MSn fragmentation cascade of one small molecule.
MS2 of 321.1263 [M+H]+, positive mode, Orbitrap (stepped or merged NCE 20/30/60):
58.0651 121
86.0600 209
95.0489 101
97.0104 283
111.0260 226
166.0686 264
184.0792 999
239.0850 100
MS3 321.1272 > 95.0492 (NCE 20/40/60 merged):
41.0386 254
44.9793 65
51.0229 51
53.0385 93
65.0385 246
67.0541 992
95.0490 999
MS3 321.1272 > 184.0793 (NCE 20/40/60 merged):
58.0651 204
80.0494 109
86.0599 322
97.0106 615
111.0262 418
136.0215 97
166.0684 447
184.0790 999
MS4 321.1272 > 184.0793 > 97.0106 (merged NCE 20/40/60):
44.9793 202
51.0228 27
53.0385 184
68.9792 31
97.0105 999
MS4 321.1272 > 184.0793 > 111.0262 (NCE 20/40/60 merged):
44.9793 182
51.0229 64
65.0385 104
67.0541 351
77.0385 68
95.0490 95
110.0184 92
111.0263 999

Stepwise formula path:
C16H21N2O3S+ -(C10H14N2O2S)-> C6H7O+
C16H21N2O3S+ -(C7H7NO2)-> C9H14NOS+ -(C4H9NO)-> C5H5S+
C16H21N2O3S+ -(C7H7NO2)-> C9H14NOS+ -(C3H7NO)-> C6H7S+
Formula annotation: C16H20N2O3S. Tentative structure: CC1CN(C(=O)NCCc2ccco2)CC(c2ccsc2)O1.
